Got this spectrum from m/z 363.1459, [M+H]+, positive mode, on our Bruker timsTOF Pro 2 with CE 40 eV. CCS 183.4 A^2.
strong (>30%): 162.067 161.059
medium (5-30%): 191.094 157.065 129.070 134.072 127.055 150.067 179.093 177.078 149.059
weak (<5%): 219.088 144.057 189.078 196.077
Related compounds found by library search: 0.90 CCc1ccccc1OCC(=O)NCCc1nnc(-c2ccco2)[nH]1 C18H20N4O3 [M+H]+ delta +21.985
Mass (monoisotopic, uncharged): 362.1379
Candidate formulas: C20H18N4O3 (+2.0 ppm), C10H24F2N6O2S2 (+4.4 ppm), C13H26F3N2O2PS (-5.1 ppm), C13H25ClF2N2O5 (-9.3 ppm); 98 CHNOPSFCl formulas within 10 ppm
Elemental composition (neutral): C20H18N4O3
In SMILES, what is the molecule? O=C(COc1ccc2ccccc2c1)NCCc1nnc(-c2ccco2)[nH]1
Molecule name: N-{2-[5-(furan-2-yl)-4H-1,2,4-triazol-3-yl]ethyl}-2-(naphthalen-2-yloxy)acetamide
